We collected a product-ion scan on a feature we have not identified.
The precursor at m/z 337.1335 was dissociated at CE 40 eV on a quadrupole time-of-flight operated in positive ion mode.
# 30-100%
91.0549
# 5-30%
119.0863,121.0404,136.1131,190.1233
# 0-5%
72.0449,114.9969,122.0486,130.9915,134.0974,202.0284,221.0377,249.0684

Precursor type [M+H]+; M(neutral) = 337.1335 - 1.0073 = 336.1262 Da.
66 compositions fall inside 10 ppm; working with C15H20N4O3S (+1.8 ppm; RDBE 8).
How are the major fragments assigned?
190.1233 C12H16NO+, loss of C3H5N3O2S
136.1131 C9H14N+, loss of C6H7N3O3S
134.0974 C9H12N+, loss of C6H9N3O3S
121.0404 C6H5N2O+, loss of C9H16N2O2S
119.0863 C9H11+, loss of C6H10N4O3S
114.9969 C3H3N2OS+, loss of C12H18N2O2
91.0549 C7H7+, loss of C8H14N4O3S; benzyl/tropylium
72.0449 C3H6NO+, loss of C12H15N3O2S
The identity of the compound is n1(CCC(=O)NCC(C)c2ccccc2)cc(S(N)(=O)=O)cn1, formula C15H20N4O3S.
